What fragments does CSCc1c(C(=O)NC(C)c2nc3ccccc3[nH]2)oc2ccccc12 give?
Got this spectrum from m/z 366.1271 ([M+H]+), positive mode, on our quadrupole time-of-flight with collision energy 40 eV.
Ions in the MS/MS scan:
strong (>30%): 145.0768 [C9H9N2+]
medium (5-30%): 177.0374 [C10H9OS+] 174.0556 [C10H8NO2+]
weak (<5%): 200.0704 [C12H10NO2+] 159.0445 [C10H7O2+] 119.0609 [C7H7N2+] 92.0499
CCS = 191.1
